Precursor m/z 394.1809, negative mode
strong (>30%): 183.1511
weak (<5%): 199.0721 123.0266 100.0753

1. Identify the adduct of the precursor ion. [M+HCOO]-
2. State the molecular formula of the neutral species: C18H27N3O2S
3. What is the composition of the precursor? C19H28N3O4S-
4. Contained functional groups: amide, urea, thioether, benzene ring, piperidine
5. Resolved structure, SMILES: CC(C)C(SCc1ccccc1)C(=O)NC1CCN(C(N)=O)CC1
6. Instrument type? Bruker timsTOF Pro 2
7. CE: 40 eV
8. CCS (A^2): 193.3
